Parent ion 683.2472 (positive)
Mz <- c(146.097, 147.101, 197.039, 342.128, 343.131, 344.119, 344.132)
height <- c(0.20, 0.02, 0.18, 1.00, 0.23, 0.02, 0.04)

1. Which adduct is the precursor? [2M+H]+
2. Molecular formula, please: C18H19N3O2S
3. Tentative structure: O=C(NCc1nccs1)C1CC(=O)N(c2ccc3c(c2)CCC3)C1
4. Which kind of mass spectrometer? Bruker timsTOF Pro 2
5. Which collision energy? stepped 20/40/60 eV
6. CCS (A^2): 240.2
